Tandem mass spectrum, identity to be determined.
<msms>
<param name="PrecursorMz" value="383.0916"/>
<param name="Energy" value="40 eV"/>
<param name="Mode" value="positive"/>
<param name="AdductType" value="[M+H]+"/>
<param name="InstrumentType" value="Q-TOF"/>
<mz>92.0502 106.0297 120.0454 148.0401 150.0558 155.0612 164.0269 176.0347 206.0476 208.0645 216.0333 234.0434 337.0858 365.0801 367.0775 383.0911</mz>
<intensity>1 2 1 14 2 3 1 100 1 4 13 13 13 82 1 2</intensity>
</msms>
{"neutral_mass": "382.0833", "precursor_ion": "C19H16ClN4O3+", "formula": "C19H15ClN4O3", "rdbe": "14", "groups": "amide, lactam, benzene ring, pyrazole, aryl chloride", "smiles": "Cc1cn(-c2ccccc2Cl)nc1NC(=O)c1ccc2c(c1)NC(=O)CO2", "name": "N-[1-(2-chlorophenyl)-4-methyl-1H-pyrazol-3-yl]-3-oxo-3,4-dihydro-2H-1,4-benzoxazine-6-carboxamide"}
